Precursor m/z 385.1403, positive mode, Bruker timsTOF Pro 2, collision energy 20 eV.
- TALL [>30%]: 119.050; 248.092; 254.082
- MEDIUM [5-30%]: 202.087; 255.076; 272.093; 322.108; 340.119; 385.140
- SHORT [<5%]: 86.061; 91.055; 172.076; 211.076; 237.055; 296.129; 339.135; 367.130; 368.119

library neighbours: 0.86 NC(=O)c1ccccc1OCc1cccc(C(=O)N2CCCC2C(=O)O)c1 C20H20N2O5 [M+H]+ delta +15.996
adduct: [M+H]+
formula: C20H20N2O6
fragments: 340.119 C19H18NO5+, 339.135 C19H19N2O4+, 322.108 C19H16NO4+, 254.082 C15H12NO3+, 248.092 C13H14NO4+, 202.087 C12H12NO2+, 172.076 C11H10NO+, 119.050 C8H7O+
groups: carboxylic acid, amide, benzene ring, morpholine
name: 4-{3-[(2-carbamoylphenoxy)methyl]benzoyl}morpholine-3-carboxylic acid
smiles: NC(=O)c1ccccc1OCc1cccc(C(=O)N2CCOCC2C(=O)O)c1
